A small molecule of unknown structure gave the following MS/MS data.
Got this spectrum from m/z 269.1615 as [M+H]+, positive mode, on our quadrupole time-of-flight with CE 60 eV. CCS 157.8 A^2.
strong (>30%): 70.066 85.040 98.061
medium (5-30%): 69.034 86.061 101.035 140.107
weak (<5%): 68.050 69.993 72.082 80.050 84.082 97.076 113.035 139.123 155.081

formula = C12H20N4O3
groups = amide; lactam; urea
smiles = CC(CNC(=O)C1CNC(=O)N1)CN1CCCC1=O
